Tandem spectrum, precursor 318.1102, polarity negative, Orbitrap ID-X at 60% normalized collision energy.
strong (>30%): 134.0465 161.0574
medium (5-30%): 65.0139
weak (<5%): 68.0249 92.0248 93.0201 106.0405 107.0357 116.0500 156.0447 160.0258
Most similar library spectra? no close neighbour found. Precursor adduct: [M-H]-. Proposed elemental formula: C16H13N7O. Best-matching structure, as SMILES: O=C(Cn1ccc2ccccc21)Nc1cc(-n2cncn2)ncn1.
